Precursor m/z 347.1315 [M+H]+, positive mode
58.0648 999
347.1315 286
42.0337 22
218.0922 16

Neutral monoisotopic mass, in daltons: 346.1241. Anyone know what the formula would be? C17H16F2N4O2. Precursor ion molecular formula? C17H17F2N4O2+. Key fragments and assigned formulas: 58.0648 C3H8N+. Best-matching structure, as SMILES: CN(C)Cc1noc2ccc(NC(=O)Nc3c(F)cccc3F)cc12. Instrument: Orbitrap ID-X. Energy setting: merged NCE 20/30/60.
